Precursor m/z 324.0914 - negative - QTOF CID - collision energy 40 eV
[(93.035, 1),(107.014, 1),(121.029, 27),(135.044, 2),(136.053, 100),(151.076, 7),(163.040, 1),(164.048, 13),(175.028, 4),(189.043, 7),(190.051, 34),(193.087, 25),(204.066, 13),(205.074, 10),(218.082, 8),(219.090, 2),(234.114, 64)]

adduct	[M-H]-
candidate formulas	C15H19NO5S (+0.9 ppm), C12H20FNO6S (-2.6 ppm), C10H14F3N5O4 (-3.4 ppm), C21H12FN3 (-8.8 ppm), C8H19F4N5S2 (-9.6 ppm); 58 CHNOPSFCl formulas within 10 ppm
formula	C15H19NO5S
precursor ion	C15H18NO5S-
groups	carboxylic acid; amide; methoxy; thioether; benzene ring
smiles	COc1cc(C(=O)NC2(C(=O)O)CCSC2)ccc1OCC
